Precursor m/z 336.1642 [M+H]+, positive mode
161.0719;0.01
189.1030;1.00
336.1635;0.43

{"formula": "C16H19F2N5O", "smiles": "O=C(Nc1cnn(CC(F)F)c1)c1cccnc1N1CCCCC1", "instrument": "Bruker timsTOF Pro 2", "collision_energy": "20 eV", "ccs": "181.3"}
